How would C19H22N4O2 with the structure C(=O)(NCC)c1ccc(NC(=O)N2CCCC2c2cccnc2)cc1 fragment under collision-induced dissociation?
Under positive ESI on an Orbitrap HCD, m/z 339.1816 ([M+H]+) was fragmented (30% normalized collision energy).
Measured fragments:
(294.1235, 99) <C17H16N3O2+>;(191.0813, 7) <C10H11N2O2+>;(175.0866, 18) <C10H11N2O+>;(149.1072, 3) <C9H13N2+>;(146.0235, 100) <C8H4NO2+>;(132.0806, 8) <C9H10N+>;(121.0282, 3)
